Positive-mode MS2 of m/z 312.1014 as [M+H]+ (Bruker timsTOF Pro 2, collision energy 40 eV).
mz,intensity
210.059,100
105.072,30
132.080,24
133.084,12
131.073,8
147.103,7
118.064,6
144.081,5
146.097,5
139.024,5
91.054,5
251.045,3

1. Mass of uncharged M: 311.0940
2. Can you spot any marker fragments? 91.054 = benzyl/tropylium
3. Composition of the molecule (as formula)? C13H17N3O4S
4. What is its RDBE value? 7
5. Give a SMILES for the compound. NC(=O)NC(=O)CCN1CCS(=O)(=O)c2ccccc2C1
